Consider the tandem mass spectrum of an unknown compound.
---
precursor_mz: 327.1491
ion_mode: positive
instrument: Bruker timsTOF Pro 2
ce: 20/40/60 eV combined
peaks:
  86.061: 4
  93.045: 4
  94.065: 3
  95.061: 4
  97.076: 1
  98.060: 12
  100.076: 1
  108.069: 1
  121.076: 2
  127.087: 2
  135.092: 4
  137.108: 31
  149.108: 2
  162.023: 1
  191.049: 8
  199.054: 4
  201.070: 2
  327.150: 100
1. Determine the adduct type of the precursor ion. [M+H]+
2. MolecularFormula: C14H22N4O3S
3. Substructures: secondary amine, sulfonamide, morpholine, pyrrolidine, pyrazole
4. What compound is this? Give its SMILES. Cn1nc2c(c1S(=O)(=O)N1CCOC3CNCC31)CCCC2
